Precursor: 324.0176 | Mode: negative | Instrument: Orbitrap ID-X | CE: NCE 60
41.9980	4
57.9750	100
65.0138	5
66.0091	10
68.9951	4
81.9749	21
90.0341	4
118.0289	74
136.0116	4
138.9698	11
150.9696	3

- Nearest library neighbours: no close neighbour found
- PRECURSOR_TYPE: [M-H]-
- Calculate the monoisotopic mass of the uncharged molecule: 325.0245
- Neutral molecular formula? C12H6F3N5OS
- Structure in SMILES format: FC(F)(F)c1nnc2sc(Cc3noc4ccccc34)nn12
